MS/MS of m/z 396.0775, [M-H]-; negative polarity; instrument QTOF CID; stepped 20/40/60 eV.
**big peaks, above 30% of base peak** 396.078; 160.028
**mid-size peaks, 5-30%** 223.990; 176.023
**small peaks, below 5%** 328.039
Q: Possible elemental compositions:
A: C18H12F5N3O2 (-0.5 ppm), C18H15N5O4S (+0.8 ppm), C12H21Cl2N7O2S (-1.7 ppm), C21H17FNO4P (-7.9 ppm), C14H19Cl2F2N5O2 (-9.1 ppm); 181 CHNOPSFCl formulas within 10 ppm
Q: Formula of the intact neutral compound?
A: C18H15N5O4S
Q: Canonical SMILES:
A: c1cc(NS(=O)(=O)c2ccc3[nH]c(=O)[nH]c(=O)c3c2)ccc1Cn1ccnc1
